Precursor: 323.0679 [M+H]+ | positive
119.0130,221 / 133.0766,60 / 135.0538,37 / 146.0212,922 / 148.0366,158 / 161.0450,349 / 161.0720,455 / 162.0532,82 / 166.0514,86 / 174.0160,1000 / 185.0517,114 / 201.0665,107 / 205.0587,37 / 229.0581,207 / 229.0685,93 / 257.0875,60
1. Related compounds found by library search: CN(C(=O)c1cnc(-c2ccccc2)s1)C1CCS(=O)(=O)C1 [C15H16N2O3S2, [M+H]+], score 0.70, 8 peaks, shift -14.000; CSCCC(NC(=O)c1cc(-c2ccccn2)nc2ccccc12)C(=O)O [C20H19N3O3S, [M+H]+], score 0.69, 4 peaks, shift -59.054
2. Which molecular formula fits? C12H13F3N2O3S
3. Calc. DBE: 6
4. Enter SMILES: CN(C(=O)c1ccncc1C(F)(F)F)C1CCS(=O)(=O)C1
5. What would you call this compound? N-(1,1-dioxo-1lambda6-thiolan-3-yl)-N-methyl-3-(trifluoromethyl)pyridine-4-carboxamide
6. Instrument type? Bruker timsTOF Pro 2
7. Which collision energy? 40 eV
8. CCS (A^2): 162.7
